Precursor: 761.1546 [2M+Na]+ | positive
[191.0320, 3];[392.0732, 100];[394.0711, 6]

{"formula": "C20H16FNO3S", "instrument": "Bruker timsTOF Pro 2", "collision_energy": "stepped 20/40/60 eV", "ccs": "261.0"}
